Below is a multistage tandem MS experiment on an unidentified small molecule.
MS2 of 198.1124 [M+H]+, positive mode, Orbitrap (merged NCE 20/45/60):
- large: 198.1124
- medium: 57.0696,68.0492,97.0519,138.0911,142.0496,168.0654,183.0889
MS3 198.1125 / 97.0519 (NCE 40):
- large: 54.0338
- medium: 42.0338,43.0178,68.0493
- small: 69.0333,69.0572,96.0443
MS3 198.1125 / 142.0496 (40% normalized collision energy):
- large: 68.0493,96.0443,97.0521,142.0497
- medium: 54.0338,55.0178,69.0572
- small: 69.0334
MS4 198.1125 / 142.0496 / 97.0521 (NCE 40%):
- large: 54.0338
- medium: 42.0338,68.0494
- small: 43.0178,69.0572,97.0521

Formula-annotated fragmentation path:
C10H16NO3+, minus C5H9O2 gives C5H7NO+
C10H16NO3+, minus C4H8 gives C6H8NO3+, minus CHO2 gives C5H7NO+
Anyone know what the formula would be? C10H15NO3. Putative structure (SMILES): Cc1nc(C(C)(C)C)oc1CC(=O)O. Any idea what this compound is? 2-(2-tert-butyl-4-methyl-1,3-oxazol-5-yl)acetic acid.
